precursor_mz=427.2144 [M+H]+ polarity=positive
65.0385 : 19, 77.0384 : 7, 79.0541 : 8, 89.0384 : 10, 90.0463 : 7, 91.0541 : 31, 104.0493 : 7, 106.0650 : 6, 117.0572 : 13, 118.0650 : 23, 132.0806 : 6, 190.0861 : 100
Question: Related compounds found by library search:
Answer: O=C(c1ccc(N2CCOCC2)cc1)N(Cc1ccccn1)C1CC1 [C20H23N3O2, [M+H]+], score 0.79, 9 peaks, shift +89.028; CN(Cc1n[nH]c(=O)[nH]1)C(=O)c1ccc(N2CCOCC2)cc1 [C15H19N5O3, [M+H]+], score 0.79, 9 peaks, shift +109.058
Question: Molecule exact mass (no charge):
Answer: 426.2067
Question: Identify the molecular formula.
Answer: C23H27FN4O3
Question: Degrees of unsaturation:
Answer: 12
Question: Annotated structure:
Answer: O=C(c1ccc(N2CCOCC2)cc1)N1CC2CCCC2(COc2ncc(F)cn2)C1
Question: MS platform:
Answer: Orbitrap ID-X, MSn scans merged into one pseudo-MS2
Question: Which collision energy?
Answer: NCE 20/30/40/60 merged
